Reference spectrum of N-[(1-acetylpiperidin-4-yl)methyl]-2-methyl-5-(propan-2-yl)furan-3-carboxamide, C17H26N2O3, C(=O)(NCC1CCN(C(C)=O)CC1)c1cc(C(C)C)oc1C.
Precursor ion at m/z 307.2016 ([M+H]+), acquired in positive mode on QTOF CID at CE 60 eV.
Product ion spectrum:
77.039	24	C6H5+
79.055	57	C6H7+
81.070	100	C6H9+
91.055	8	C7H7+
94.041	4	C6H6O+
98.097	20	C6H12N+
103.055	6	C8H7+
105.071	26	C8H9+
107.050	4	C7H7O+
109.065	24	C7H9O+
133.066	4	C9H9O+
151.076	98	C9H11O2+
CCS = 179.1
